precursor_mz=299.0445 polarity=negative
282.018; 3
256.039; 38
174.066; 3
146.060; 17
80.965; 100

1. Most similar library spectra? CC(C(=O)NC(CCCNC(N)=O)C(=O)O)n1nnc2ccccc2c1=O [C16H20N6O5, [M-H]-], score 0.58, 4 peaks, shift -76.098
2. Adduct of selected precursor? [M-H]-
3. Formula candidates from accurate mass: C11H13N2O6P (+2.2 ppm), C10H12N4O5S (-3.5 ppm), C10H18ClO6P (-3.9 ppm); 33 CHNOPSFCl formulas within 5 ppm
4. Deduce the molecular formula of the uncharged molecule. C10H12N4O5S
5. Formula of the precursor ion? C10H11N4O5S-
6. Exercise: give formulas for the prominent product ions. 282.018 C10H8N3O5S-, 256.039 C9H10N3O4S-, 174.066 C9H8N3O-, 146.060 C9H8NO-, 80.965 HO3S-
7. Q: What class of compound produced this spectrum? Indoles and derivatives
8. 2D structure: CN1c2cc(O)c(N=NC(N)=O)cc2CC1S(=O)(=O)O
9. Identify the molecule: Carbazochrome sulfonic acid
10. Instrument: Orbitrap ID-X
11. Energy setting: 30% (normalized)
